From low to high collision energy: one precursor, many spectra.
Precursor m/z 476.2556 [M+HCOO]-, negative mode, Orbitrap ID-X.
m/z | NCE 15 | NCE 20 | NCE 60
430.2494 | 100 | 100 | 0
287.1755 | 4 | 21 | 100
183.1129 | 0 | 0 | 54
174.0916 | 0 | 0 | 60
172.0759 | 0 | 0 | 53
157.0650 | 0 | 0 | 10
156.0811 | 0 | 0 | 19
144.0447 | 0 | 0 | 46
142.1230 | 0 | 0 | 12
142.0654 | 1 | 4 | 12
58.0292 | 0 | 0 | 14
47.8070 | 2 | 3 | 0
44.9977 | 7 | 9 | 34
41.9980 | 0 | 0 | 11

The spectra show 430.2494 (C27H32N3O2-) as the strongest signal at low energy, with 287.1755 (C17H23N2O2-) taking its place at high energy.
Question: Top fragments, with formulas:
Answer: 430.2494 C27H32N3O2-; 287.1755 C17H23N2O2-; 183.1129 C9H15N2O2-; 174.0916 C11H12NO-; 172.0759 C11H10NO-; 157.0650 C11H9O-; 156.0811 C11H10N-; 144.0447 C9H6NO-
Question: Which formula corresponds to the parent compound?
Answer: C27H33N3O2
Question: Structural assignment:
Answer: CC(C)CCNC(=O)C1(C)CCc2ccccc2C(=O)N1CCc1c[nH]c2ccccc12
